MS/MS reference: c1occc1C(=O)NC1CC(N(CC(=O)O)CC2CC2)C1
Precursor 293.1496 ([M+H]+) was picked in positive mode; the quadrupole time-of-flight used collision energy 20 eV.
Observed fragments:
293.1492 361 C15H21N2O4+
239.1029 205 C11H15N2O4+
182.1164 21 C10H16NO2+
164.0715 999 C9H10NO2+
130.0865 48 C6H12NO2+
128.0712 73 C6H10NO2+
95.0134 432 C5H3O2+
Ion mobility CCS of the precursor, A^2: 171.9
